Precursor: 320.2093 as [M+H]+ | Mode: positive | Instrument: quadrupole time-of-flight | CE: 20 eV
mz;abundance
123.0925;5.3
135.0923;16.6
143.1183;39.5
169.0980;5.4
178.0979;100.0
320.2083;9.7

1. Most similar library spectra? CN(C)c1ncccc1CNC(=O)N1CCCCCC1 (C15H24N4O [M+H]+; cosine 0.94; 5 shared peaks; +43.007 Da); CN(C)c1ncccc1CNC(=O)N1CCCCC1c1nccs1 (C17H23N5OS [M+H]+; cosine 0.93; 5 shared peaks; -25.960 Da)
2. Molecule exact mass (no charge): 319.2008
3. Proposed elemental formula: C16H25N5O2
4. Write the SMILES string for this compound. CC(=O)NC1CCCN(C(=O)NCc2cccnc2N(C)C)C1
